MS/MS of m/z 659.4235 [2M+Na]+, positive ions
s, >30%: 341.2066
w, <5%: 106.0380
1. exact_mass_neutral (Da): 318.2168
2. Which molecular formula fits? C16H26N6O
3. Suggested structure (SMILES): c1nnc(C2CC(OC)CN2Cc2cnn(CC(C)C)c2)n1C
4. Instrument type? Bruker timsTOF Pro 2
5. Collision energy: 20/40/60 eV combined
6. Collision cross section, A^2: 254.1
